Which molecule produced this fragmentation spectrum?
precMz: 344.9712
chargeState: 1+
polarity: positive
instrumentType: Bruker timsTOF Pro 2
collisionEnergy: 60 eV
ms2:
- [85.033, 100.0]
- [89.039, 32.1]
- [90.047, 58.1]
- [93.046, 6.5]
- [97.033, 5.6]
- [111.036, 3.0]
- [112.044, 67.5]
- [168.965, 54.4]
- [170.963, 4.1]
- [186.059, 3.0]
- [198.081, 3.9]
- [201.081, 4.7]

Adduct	[M+H]+
Formula	C12H10BrFN2O2S
Groups	sulfonamide, benzene ring, pyridine, aryl fluoride, aryl bromide
Smiles	Cc1cc(Br)cc(S(=O)(=O)Nc2ccncc2F)c1
